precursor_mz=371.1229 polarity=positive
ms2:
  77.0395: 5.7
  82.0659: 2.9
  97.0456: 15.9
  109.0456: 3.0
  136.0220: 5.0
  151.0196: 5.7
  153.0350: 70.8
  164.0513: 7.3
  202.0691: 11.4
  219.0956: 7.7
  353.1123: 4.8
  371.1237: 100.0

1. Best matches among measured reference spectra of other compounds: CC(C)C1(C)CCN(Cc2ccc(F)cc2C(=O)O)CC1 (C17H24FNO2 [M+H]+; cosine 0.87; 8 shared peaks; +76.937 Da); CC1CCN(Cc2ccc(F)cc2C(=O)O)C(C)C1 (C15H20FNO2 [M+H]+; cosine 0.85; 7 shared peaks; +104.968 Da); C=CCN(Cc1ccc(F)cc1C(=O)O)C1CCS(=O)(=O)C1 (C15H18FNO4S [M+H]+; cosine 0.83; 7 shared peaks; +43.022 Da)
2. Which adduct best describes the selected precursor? [M+H]+
3. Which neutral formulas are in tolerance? C12H21ClF2N6OS (+0.6 ppm), C20H19FN2O2S (+1.3 ppm), C18H24FO3PS (-3.1 ppm), C15H15ClN10 (-3.6 ppm), C18H27O2PS2 (-9.1 ppm); 125 CHNOPSFCl formulas within 10 ppm
4. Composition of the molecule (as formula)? C20H19FN2O2S
5. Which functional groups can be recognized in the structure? carboxylic acid; tertiary amine; benzene ring; piperidine; thiazole; aryl fluoride
6. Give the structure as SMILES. O=C(O)c1cc(F)ccc1CN1CCC(c2nc3ccccc3s2)CC1
7. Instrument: Bruker timsTOF Pro 2
8. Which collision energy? 20/40/60 eV combined
9. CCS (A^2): 181.8
